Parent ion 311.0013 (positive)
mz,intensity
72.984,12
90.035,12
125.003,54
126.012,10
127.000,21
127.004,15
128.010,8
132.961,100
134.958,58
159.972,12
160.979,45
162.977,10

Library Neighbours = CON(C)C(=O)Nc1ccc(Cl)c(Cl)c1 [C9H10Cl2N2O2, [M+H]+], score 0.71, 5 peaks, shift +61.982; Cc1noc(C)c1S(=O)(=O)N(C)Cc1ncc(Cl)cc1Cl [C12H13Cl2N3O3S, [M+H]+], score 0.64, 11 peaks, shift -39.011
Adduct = [M+H]+
Formula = C10H12Cl2N2O3S
Fragments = 159.972 C6H4Cl2N+, 126.012 C6H5ClN+, 90.035 C6H4N+
Smiles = O=S(=O)(Nc1ccc(Cl)c(Cl)c1)N1CCOCC1
Instrument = Bruker timsTOF Pro 2
Collision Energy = 60 eV
Ccs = 162.7
